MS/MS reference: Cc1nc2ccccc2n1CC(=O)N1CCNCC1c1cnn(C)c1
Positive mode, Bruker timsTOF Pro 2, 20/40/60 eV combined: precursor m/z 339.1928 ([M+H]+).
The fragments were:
intense, over 30%: 339.194. moderate, 5 to 30%: 131.061 / 145.077 / 173.072 / 216.114. faint, up to 5%: 92.050 / 95.061 / 109.077 / 133.077 / 136.088 / 167.130 / 207.125.
Ion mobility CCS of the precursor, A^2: 182.9
